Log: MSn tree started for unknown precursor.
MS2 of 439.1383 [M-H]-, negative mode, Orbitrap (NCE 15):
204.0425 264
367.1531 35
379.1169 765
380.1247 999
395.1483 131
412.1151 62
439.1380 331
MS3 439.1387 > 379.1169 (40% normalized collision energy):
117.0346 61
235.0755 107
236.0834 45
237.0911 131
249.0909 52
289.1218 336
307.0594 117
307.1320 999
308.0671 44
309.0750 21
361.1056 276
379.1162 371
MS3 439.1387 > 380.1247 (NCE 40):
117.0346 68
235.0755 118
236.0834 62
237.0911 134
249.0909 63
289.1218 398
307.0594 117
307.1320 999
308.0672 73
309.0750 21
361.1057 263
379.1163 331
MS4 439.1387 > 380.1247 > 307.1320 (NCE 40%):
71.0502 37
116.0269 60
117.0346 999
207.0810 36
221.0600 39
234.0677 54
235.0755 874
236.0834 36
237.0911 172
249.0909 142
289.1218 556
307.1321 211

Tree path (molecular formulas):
C24H23O8- -(C2H4O2)-> C22H19O6-
C24H23O8- -(C2H3O2)-> C22H20O6- -(C2HO3)-> C20H19O3-
Q: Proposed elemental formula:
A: C24H24O8
Q: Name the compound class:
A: Fatty Acyls / Fatty acid esters
Q: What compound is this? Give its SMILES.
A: COC(=O)C1(Cc2ccc(O)c(CC3OC3(C)C)c2)OC(=O)C(O)=C1c1ccc(O)cc1
Q: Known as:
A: Butyrolactone III
Q: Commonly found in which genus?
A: Aspergillus
